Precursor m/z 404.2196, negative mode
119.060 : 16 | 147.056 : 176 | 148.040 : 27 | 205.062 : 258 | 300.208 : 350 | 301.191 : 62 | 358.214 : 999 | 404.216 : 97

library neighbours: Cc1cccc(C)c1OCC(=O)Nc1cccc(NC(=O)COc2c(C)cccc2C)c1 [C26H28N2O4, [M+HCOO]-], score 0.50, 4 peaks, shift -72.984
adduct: [M+HCOO]-
formula: C20H29N3O3
fragments: 358.214 C20H28N3O3-, 300.208 C18H26N3O-, 205.062 C10H9N2O3-
neutral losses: CH2O2 (formic acid from the adduct) to 358.214
groups: amide; urea; benzene ring; piperidine
smiles: NC(=O)COc1cccc(CNC(=O)N2CCC(C3CCCC3)CC2)c1
instrument: Bruker timsTOF Pro 2
collision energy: stepped 20/40/60 eV
ccs: 198.6
